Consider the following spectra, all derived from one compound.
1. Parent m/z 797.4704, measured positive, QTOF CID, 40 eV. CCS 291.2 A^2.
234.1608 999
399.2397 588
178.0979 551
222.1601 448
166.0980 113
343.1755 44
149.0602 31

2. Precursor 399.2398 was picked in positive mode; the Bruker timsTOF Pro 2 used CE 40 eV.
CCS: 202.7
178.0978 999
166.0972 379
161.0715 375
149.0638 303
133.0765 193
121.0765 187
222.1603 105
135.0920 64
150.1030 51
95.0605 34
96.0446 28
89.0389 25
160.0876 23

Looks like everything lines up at 398.2316 from 797.4704 as [2M+H]+; 398.2325 from 399.2398 as [M+H]+ neutral.
formula	C22H30N4O3
fragments	from the [M+H]+ precursor, 178.0978 C9H12N3O+, 166.0972 C8H12N3O+, 161.0715 C9H9N2O+, 133.0765 C8H9N2+, 121.0765 C7H9N2+
smiles	COCc1ccc(C(=O)NCC2CC(=O)N(C(C)(C)C)C2c2cnn(C)c2)cc1
